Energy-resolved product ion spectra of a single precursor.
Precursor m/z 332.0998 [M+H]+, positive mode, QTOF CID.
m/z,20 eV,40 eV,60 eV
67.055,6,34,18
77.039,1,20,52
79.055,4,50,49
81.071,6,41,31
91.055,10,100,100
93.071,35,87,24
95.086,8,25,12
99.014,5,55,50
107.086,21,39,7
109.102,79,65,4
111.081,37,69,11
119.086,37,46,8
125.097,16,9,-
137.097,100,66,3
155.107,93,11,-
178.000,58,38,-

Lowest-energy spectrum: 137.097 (C9H13O+) on top. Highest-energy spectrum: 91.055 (C7H7+) on top.
fragments: 178.000 C5H8NO2S2+; 155.107 C9H15O2+; 137.097 C9H13O+; 125.097 C8H13O+; 119.086 C9H11+; 111.081 C7H11O+; 109.102 C8H13+; 107.086 C8H11+
formula: C14H21NO4S2
smiles: O=S(C)(=O)c1ccsc1NC(=O)CCCC1CCOCC1
